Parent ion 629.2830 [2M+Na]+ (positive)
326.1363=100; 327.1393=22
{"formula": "C17H21NO4", "instrument": "Bruker timsTOF Pro 2", "collision_energy": "40 eV", "ccs": "249.4"}
